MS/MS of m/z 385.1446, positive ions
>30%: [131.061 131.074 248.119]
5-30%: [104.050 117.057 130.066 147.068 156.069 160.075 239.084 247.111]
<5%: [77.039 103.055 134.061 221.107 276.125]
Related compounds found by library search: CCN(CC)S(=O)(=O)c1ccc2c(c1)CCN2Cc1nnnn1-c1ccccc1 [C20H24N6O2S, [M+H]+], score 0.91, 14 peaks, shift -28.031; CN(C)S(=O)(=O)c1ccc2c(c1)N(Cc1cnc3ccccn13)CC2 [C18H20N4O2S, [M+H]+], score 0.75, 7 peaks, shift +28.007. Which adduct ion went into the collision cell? [M+H]+. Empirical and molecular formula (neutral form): C18H20N6O2S. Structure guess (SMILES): CN(C)S(=O)(=O)c1ccc2c(c1)CCN2Cc1nnnn1-c1ccccc1. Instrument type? Bruker timsTOF Pro 2. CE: 40 eV. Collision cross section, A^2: 193.4.
